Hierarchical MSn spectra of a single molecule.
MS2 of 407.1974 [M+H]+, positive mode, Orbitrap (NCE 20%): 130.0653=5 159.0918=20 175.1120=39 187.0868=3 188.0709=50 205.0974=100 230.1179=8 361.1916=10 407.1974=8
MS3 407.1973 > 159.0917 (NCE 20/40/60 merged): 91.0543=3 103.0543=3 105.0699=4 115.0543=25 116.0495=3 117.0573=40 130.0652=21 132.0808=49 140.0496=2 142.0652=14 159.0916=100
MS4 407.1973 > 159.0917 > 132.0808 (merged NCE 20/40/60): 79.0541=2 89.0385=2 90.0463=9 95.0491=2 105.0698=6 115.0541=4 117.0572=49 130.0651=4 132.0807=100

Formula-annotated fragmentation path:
C24H27N2O4+ -(C14H16O4)-> C10H11N2+ -(CHN)-> C9H10N+
{"formula": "C24H26N2O4", "class": "Organic acids and derivatives > Carboxylic acids and derivatives", "smiles": "CC1(C)CCc2cc(CC(=O)NC(Cc3c[nH]c4ccccc34)C(=O)O)ccc2O1", "name": "N-((2,2-dimethyl-3,4-dihydro-2H-1-benzopyran-6-yl)acetyl)-L-tryptophan"}
